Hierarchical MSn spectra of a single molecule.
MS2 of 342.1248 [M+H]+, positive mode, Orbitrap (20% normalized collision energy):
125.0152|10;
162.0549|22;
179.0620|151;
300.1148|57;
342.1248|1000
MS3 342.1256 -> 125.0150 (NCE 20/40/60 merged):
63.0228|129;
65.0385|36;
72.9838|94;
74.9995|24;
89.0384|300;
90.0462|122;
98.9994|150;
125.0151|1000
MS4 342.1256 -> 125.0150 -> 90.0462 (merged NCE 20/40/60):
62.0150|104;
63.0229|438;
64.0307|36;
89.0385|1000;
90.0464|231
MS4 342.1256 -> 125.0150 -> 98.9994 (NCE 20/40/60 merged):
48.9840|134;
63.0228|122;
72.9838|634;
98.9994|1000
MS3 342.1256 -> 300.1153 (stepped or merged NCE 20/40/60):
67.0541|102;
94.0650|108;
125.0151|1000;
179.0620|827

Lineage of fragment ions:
C20H21ClNO2+ -(C13H15NO2)-> C7H6Cl+ -(Cl)-> C7H6+
C20H21ClNO2+ -(C13H15NO2)-> C7H6Cl+ -(C2H2)-> C5H4Cl+
C20H21ClNO2+ -(C2H2O)-> C18H19ClNO+
Which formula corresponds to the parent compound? C20H20ClNO2. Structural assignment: c1c(NC(=O)C2(c3ccc(Cl)cc3)CCCC2)cccc1C(C)=O.
